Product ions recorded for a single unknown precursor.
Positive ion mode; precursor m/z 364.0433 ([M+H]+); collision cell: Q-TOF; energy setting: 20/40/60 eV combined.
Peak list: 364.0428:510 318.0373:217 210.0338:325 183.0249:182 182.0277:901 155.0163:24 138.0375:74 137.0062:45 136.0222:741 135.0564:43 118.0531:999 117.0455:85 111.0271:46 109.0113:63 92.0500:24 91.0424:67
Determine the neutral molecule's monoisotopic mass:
363.0347
Identify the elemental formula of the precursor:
C15H14N3O4S2+
Can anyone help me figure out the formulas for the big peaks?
318.0373 C14H12N3O2S2+, 210.0338 C8H8N3O2S+, 182.0277 C8H8NO2S+, 138.0375 C7H8NS+, 136.0222 C7H6NS+, 118.0531 C7H6N2+, 117.0455 C7H5N2+, 91.0424 C6H5N+
Annotation, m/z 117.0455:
C7H5N2+
Which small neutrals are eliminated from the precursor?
CH2O2 (formic acid (or H2O + CO)) to 318.0373
Q: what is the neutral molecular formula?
C15H13N3O4S2
Rings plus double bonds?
11
List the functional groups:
carboxylic acid, nitrile, sulfonamide, pyridine, thiophene
Resolved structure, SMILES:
Cc1ncc(S(=O)(=O)N2CCc3sccc3C2C(=O)O)cc1C#N
